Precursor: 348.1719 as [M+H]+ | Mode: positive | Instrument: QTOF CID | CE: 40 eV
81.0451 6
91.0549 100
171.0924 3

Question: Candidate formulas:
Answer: C15H27Cl2N5 (+0.8 ppm), C21H21N3O2 (+3.6 ppm), C14H18FN9O (+8.0 ppm); 49 CHNOPSFCl formulas within 10 ppm
Question: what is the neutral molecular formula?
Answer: C21H21N3O2
Question: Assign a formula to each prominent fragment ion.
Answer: 91.0549 C7H7+; 81.0451 C4H5N2+
Question: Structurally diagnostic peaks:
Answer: 91.0549 = benzyl/tropylium
Question: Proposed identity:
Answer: N-[(1-benzyl-1H-pyrazol-4-yl)methyl]-N-methyl-2,3-dihydro-1-benzofuran-2-carboxamide
Question: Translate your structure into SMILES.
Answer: C(c1cnn(Cc2ccccc2)c1)N(C)C(=O)C1Cc2ccccc2O1
